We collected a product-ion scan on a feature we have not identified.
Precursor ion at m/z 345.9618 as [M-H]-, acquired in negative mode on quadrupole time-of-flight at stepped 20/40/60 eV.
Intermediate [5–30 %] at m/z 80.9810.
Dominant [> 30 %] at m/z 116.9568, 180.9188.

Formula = C12H10ClNO5S2
Groups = carboxylic acid, phenol, sulfonamide, benzene ring, thiophene, aryl chloride
Smiles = O=C(O)C(NS(=O)(=O)c1ccc(Cl)s1)c1ccc(O)cc1
